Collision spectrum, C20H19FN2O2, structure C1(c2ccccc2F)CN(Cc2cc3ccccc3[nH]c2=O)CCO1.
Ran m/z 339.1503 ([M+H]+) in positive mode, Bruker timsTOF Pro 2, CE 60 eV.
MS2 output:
+ (up to 5%): 156.0447 132.0449 | ++ (5 to 30%): 158.0603 128.0500 115.0546 103.0547 77.0389 | +++ (over 30%): 130.0654
